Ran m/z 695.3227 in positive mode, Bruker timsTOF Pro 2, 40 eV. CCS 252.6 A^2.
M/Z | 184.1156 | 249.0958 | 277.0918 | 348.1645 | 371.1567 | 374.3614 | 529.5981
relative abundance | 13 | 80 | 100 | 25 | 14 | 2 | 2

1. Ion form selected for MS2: [2M+H]+
2. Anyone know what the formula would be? C14H20F3N5O2
3. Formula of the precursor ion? C28H41F6N10O4+
4. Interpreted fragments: 348.1645 C14H21F3N5O2+; 249.0958 C9H12F3N4O+
5. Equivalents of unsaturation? 6
6. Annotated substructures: amide; urea; pyrrolidine; pyrazole; trifluoromethyl
7. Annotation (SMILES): CC(C)(NC(=O)Nc1ccn(CC(F)(F)F)n1)C(=O)N1CCCC1
